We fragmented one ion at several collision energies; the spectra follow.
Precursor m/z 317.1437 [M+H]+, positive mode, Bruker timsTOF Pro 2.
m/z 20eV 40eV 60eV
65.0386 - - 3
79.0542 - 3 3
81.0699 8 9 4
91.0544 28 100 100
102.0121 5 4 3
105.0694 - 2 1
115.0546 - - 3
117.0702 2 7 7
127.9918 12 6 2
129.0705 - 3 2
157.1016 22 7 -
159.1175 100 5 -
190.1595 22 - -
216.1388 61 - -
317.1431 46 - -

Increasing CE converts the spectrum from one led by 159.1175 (C12H15+) to one led by 91.0544 (C7H7+).
Note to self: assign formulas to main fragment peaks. 216.1388 C14H18NO+, 190.1595 C13H20N+, 159.1175 C12H15+, 157.1016 C12H13+, 127.9918 C3H2N3OS+, 91.0544 C7H7+. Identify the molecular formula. C16H20N4OS. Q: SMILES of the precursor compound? CN(C(=O)Nc1nncs1)C1CCC(c2ccccc2)CC1.
